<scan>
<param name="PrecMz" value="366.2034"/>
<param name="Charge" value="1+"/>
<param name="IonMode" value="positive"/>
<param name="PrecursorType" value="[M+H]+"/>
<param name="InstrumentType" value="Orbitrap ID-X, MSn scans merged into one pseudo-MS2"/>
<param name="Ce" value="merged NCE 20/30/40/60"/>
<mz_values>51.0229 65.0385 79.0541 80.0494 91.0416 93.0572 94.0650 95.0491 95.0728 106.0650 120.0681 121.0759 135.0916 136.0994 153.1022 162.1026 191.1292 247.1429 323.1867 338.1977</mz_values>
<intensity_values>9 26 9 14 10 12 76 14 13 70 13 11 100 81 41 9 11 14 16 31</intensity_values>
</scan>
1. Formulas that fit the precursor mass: C19H23N7O (-0.8 ppm), C11H27N9O3S (+1.0 ppm), C16H29F2N3O2S (+3.5 ppm); 20 CHNOPSFCl formulas within 5 ppm
2. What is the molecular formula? C19H23N7O
3. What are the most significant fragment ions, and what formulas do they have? 136.0994 C8H12N2+, 135.0916 C8H11N2+, 121.0759 C7H9N2+, 120.0681 C7H8N2+, 106.0650 C7H8N+, 94.0650 C6H8N+, 93.0572 C6H7N+, 80.0494 C5H6N+
4. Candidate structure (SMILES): Cc1nnnn1C(Cc1ccccc1)C(=O)NCc1cccc(N(C)C)n1
